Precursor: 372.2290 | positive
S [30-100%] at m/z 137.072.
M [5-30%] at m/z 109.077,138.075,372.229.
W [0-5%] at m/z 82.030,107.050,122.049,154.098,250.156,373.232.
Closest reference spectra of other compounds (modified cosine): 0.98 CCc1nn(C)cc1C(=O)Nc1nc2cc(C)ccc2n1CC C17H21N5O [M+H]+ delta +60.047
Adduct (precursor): [M+H]+
Deduce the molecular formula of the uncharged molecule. C21H29N3O3
Connectivity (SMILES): CCOc1ccc(C2(CNC(=O)c3cn(C)nc3CC)CCOCC2)cc1
Annotated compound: N-{[4-(4-ethoxyphenyl)oxan-4-yl]methyl}-3-ethyl-1-methyl-1H-pyrazole-4-carboxamide
Which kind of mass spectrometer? Bruker timsTOF Pro 2
Energy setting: stepped 20/40/60 eV
CCS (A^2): 194.5
